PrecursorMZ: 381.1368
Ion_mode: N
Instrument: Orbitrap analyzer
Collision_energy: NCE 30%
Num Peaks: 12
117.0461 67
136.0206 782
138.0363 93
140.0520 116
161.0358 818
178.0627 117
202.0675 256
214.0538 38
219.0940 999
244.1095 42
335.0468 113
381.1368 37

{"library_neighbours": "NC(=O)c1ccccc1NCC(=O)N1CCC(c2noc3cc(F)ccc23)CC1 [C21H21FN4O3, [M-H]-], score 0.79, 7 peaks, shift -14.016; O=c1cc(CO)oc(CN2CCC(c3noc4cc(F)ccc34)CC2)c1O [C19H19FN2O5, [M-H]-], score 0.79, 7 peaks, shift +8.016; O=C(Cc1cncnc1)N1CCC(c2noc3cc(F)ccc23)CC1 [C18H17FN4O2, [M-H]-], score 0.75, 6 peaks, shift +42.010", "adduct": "[M-H]-", "formula": "C20H19FN4O3", "rdbe": "13", "smiles": "O=C(NCC(=O)N1CCC(c2noc3cc(F)ccc23)CC1)c1cccnc1"}
